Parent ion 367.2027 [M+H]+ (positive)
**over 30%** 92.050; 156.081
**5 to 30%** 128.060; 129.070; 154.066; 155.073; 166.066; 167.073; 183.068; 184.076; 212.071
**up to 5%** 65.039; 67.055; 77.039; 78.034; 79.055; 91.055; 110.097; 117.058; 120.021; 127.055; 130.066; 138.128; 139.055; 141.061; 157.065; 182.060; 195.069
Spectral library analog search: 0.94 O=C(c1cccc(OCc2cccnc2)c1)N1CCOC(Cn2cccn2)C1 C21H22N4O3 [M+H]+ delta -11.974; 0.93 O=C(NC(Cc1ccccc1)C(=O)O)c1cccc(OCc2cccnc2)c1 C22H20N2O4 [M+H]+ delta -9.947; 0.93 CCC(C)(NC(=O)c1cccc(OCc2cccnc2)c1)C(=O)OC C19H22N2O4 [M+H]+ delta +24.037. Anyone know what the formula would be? C22H26N2O3. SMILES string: O=C(c1cccc(OCc2cccnc2)c1)N1CCC(O)C2CCCCC21. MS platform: Bruker timsTOF Pro 2. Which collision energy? 60 eV.
